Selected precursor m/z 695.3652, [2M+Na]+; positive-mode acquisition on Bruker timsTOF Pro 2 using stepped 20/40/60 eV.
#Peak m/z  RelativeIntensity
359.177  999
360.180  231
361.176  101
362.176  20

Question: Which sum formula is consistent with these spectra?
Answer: C18H28N2O2S
